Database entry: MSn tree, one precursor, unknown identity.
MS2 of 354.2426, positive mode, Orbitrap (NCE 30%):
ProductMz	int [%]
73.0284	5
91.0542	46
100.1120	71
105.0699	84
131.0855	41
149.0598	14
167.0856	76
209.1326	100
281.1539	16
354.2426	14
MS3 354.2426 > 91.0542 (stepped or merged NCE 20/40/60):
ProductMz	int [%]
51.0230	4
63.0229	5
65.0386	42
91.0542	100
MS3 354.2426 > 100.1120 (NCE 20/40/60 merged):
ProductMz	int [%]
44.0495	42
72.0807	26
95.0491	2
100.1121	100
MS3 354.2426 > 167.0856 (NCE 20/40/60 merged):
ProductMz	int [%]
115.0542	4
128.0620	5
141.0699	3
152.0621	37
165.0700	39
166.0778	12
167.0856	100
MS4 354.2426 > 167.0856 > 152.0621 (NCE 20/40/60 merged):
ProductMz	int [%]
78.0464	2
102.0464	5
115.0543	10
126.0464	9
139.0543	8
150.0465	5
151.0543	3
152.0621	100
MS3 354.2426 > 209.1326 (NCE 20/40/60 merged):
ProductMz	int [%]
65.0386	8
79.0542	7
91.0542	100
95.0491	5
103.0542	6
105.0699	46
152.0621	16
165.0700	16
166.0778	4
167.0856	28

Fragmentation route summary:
C23H32NO2+ -(C17H18O2)-> C6H14N+
C23H32NO2+ -(C10H21NO2)-> C13H11+ -(CH3)-> C12H8+
C23H32NO2+ -(C7H15NO2)-> C16H17+
ADDUCT	[M+H]+
FORMULA	C23H31NO2
SMILES	CCCC(C(=O)OCCN(CC)CC)(c1ccccc1)c1ccccc1
NAME	proadifen
